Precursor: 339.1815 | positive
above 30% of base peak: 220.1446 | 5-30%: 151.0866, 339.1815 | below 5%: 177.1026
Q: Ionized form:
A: [M+H]+
Q: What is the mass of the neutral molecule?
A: 338.1743
Q: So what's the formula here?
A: C19H22N4O2
Q: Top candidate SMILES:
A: COc1ccnc(N2CCN(C(C)c3nc4ccccc4o3)CC2)c1
Q: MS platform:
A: Orbitrap ID-X
Q: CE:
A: 20% (normalized)
